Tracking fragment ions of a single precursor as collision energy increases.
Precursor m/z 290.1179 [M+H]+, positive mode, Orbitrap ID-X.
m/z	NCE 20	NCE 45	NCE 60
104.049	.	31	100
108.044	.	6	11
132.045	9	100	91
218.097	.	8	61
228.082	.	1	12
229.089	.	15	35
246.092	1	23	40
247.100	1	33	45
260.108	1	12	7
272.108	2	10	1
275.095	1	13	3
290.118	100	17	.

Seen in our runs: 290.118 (C19H16NO2+) tops the low-energy scan, 104.049 (C7H6N+) tops the high-energy scan.
- Peak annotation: 275.095 C18H13NO2+, 272.108 C19H14NO+, 260.108 C18H14NO+, 247.100 C17H13NO+, 246.092 C17H12NO+, 229.089 C17H11N+, 228.082 C17H10N+, 132.045 C8H6NO+
- Anyone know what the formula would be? C19H15NO2
- SMILES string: c1c(C(=O)C=Cc2cccnc2)ccc2cc(OC)ccc12
